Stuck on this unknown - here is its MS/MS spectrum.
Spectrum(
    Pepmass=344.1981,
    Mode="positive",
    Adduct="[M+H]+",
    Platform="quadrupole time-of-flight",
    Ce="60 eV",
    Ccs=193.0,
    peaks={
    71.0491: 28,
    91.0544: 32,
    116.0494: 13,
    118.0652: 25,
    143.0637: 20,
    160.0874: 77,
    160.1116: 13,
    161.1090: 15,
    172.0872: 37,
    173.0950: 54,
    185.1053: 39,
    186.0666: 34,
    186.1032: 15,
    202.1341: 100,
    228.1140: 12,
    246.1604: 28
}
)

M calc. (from [M+H]+): 344.1981 - 1.0073 = 343.1908 Da
39 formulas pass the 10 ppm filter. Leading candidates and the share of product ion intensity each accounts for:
C19H25N3O3 +3.6 ppm, 96%
C17H22FN7 -3.6 ppm, 89%
C13H26N7O2P +6.6 ppm, 88%
Assigned: C19H25N3O3; ppm error +3.6; rings + double bonds 9.
Formulas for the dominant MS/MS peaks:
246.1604 C14H20N3O+, loss of C5H6O2
202.1341 C12H16N3+, loss of C7H10O3
186.1032 C11H12N3+, loss of C8H14O3
186.0666 C10H8N3O+, loss of C9H18O2
172.0872 C10H10N3+, loss of C9H16O3
161.1090 C10H13N2+, loss of C9H13NO3
160.0874 C9H10N3+, loss of C10H16O3
91.0544 C7H7+, loss of C12H19N3O3; benzyl/tropylium
71.0491 C4H7O+, loss of C15H19N3O2
It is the C19H25N3O3 compound drawn as c1cc(-c2cc(NC(=O)C3CCCO3)n(CCO)n2)ccc1CCC.
